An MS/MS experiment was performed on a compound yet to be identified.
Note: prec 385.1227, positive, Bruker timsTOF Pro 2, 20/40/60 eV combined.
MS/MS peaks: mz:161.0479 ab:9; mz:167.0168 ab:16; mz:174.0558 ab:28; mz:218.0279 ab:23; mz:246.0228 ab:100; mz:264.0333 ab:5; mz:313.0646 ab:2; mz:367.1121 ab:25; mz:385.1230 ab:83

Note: [M+H]+ assumed; M = 385.1227 - 1.0073 = 384.1154 Da.
152 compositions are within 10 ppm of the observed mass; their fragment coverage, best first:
C20H18ClFN4O +0.3 ppm, 100%
C13H20N8O2S2 +0.9 ppm, 100%
C20H20N2O4S +2.7 ppm, 100%
Both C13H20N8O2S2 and C20H20N2O4S rationalize the MS/MS pattern to the same extent, and the correct formula is C20H20N2O4S (+2.7 ppm, RDBE 12).
Can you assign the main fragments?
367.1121 C20H19N2O3S+, loss of water (H2O)
246.0228 C12H8NO3S+, loss of C8H13NO
218.0279 C11H8NO2S+, loss of C9H13NO2
Assign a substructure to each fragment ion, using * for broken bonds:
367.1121 *C1C2CC3CN(C(=O)c4csc(-c5ccc6c(c5)OCCO6)n4)C1C3C2
246.0228 *C(=O)c1csc(-c2ccc3c(c2)OCCO3)n1
218.0279 *c1csc(-c2ccc3c(c2)OCCO3)n1
It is 4-[2-(2,3-dihydro-1,4-benzodioxin-6-yl)-1,3-thiazole-4-carbonyl]-4-azatricyclo[4.2.1.0,3,7]nonan-2-ol, C20H20N2O4S; SMILES string O=C(c1csc(-c2ccc3c(c2)OCCO3)n1)N1CC2CC3CC2C1C3O.
